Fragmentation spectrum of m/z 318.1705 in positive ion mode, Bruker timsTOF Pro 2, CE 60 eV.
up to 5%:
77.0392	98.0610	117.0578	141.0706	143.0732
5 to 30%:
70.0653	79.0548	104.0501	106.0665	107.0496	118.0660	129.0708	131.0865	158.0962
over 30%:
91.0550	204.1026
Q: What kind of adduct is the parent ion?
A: [M+H]+
Q: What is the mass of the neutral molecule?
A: 317.1627
Q: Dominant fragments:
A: 204.1026 C12H14NO2+, 131.0865 C10H11+, 118.0660 C8H8N+, 91.0550 C7H7+, 79.0548 C6H7+
Q: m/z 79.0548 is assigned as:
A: C6H7+
Q: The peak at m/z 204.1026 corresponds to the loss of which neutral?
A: C6H10O2
Q: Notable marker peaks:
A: 91.0550 = benzyl/tropylium, 70.0653 = pyrrolinium (proline/pyrrolidine immonium)
Q: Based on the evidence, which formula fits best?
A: C18H23NO4
Q: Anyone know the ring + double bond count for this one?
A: 8
Q: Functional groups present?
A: carboxylic acid; amide; benzene ring; pyrrolidine
Q: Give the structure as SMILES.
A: O=C(O)C1CCN(C(=O)C(OC2CCCC2)c2ccccc2)C1
